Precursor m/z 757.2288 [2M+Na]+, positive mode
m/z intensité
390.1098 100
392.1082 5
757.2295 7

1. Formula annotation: C19H18ClN5O
2. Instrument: Bruker timsTOF Pro 2
3. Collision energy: 20 eV
4. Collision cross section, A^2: 280.0
